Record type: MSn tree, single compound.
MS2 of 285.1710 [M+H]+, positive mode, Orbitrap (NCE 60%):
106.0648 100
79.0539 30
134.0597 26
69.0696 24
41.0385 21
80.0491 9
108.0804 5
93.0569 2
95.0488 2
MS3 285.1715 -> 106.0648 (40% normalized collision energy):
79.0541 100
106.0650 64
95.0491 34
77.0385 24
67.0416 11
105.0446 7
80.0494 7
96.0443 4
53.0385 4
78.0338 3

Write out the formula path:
C16H21N4O+ -(C9H13N3O)-> C7H8N+
Top-ranked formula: C16H20N4O. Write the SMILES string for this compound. CC(C1CC1)n1cc(NC(=O)c2cc[nH]c2C2CC2)cn1.
